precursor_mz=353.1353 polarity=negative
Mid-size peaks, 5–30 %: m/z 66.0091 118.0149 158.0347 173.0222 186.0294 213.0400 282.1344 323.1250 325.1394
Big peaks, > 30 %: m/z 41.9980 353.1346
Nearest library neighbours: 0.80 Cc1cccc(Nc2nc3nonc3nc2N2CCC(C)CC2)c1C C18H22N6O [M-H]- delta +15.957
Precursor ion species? [M-H]-
What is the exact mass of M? 354.1440
Formula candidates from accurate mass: C11H22F4N2O6 (+3.3 ppm), C17H23FN2O3S (+3.5 ppm), C17H18N6O3 (-4.1 ppm); 38 CHNOPSFCl formulas within 5 ppm
So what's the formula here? C17H18N6O3
Note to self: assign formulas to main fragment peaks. 325.1394 C16H17N6O2-; 323.1250 C16H15N6O2-; 118.0149 C4N5-
Loss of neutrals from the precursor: CO (carbon monoxide) to 325.1394; CH2O (formaldehyde) to 323.1250
Assigned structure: CC1CCCN(c2nc3nonc3nc2Nc2ccc3c(c2)OCO3)C1
Instrument: Orbitrap ID-X
Energy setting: NCE 30%
